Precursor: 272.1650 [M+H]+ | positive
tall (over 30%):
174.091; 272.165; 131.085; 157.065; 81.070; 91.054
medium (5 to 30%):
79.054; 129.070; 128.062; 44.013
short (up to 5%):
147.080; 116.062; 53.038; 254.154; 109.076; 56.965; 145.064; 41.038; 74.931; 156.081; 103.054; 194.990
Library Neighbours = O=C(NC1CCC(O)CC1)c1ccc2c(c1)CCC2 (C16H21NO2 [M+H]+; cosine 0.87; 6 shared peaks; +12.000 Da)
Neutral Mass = 271.1572
Formula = C17H21NO2
Fragments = 174.091 C11H12NO+; 157.065 C11H9O+; 131.085 C10H11+
Diagnostic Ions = 91.054 = benzyl/tropylium
Smiles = O=C(NC1CCC(O)CC1)c1ccc2c(c1)CCC=C2
Name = N-[(1r,4r)-4-hydroxycyclohexyl]-7,8-dihydronaphthalene-2-carboxamide
Instrument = Orbitrap ID-X
Collision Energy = stepped or merged NCE 20/30/60
